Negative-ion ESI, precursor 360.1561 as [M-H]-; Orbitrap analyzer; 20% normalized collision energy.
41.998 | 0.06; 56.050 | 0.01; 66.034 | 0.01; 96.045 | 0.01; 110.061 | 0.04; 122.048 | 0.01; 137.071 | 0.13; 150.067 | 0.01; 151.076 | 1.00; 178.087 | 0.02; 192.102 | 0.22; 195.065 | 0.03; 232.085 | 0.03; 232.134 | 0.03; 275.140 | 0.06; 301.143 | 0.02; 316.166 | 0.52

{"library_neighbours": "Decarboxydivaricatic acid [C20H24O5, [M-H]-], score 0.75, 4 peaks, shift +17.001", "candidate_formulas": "C16H25F2N3O2S (-0.5 ppm), C18H23N3O5 (-1.1 ppm), C19H27N3S2 (-3.5 ppm), C9H22F3N9OS (+3.8 ppm), C15H24FN3O6 (-4.3 ppm); 31 CHNOPSFCl formulas within 5 ppm", "formula": "C18H23N3O5", "neutral_losses": "CO2 (carbon dioxide) to 316.166", "groups": "carboxylic acid; methoxy; tertiary amine; benzene ring; piperidine", "smiles": "COc1cc(OC)cc(C(C(=O)O)N2CCCC(c3nc(C)no3)C2)c1"}
